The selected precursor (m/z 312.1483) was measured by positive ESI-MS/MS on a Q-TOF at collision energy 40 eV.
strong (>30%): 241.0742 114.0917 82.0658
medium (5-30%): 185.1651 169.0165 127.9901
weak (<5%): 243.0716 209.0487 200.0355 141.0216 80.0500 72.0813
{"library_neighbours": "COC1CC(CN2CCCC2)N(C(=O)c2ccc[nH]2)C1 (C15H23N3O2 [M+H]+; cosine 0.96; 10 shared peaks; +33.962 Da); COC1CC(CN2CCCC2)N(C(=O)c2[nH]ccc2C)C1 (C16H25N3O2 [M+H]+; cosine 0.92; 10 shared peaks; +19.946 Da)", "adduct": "[M+H]+", "candidate_formulas": "C10H19F2N5O4 (+1.6 ppm), C15H22ClN3O2 (+3.1 ppm), C11H20F3N5S (+6.0 ppm), C8H18F5N5O2 (+9.5 ppm); 30 CHNOPSFCl formulas within 10 ppm", "formula": "C15H22ClN3O2", "fragments": "241.0742 C11H14ClN2O2+, 200.0355 C8H9ClN2O2+, 185.1651 C10H21N2O+, 169.0165 C7H6ClN2O+, 141.0216 C6H6ClN2+, 127.9901 C5H3ClNO+, 114.0917 C6H12NO+, 82.0658 C5H8N+", "neutral_losses": "C4H9N (pyrrolidine) to 241.0742", "groups": "amide; methoxy; tertiary amine; pyrrolidine; aryl chloride", "smiles": "COC1CC(CN2CCCC2)N(C(=O)c2cc(Cl)c[nH]2)C1", "name": "4-chloro-2-[(2S,4S)-4-methoxy-2-[(pyrrolidin-1-yl)methyl]pyrrolidine-1-carbonyl]-1H-pyrrole"}
